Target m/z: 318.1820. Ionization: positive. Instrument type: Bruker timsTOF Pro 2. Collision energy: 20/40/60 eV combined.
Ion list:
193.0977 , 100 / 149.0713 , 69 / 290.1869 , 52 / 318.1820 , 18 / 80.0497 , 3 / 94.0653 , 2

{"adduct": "[M+H-NH3]+", "neutral_mass": "334.2005", "fragments": "290.1869 C16H24N3O2+; 193.0977 C10H13N2O2+; 149.0713 C8H9N2O+", "neutral_losses": "CO (carbon monoxide) to 290.1869", "formula": "C17H26N4O3", "groups": "amide; pyrazole", "smiles": "CC1Cc2c(C(=O)N(C)C3(C(N)=O)CCCC3)nn(C)c2C(C)O1", "name": "rac-(5R,7S)-N-(1-carbamoylcyclopentyl)-N,1,5,7-tetramethyl-1H,4H,5H,7H-pyrano[3,4-c]pyrazole-3-carboxamide"}
